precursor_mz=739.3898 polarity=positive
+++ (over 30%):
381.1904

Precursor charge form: [2M+Na]+
Exact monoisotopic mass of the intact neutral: 358.2005
What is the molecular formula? C19H26N4O3
Parent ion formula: C38H52N8NaO6+
Hydrogen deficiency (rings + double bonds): 9
Instrument: Bruker timsTOF Pro 2
Energy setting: 20 eV
CCS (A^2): 254.1
